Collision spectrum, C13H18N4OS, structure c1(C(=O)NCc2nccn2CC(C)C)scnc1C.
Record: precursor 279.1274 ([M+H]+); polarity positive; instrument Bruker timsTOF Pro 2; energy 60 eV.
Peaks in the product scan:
70.996   57; 80.051   8; 81.046   58; 83.061   15
95.061   5; 98.006   73; 100.022   3; 126.001   100
Collision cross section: 166.7
